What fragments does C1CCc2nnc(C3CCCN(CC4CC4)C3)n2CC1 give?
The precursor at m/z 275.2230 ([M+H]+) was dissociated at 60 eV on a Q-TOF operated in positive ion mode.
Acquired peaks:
major [over 30%]: [122.0721 [C6H8N3+]; 136.0876 [C7H10N3+]; 137.0945 [C7H11N3+]; 150.1033 [C8H12N3+]; 164.1184 [C9H14N3+]; 192.1502 [C11H18N3+]]
moderate [5 to 30%]: [109.0641 [C5H7N3+]; 148.0873 [C8H10N3+]]
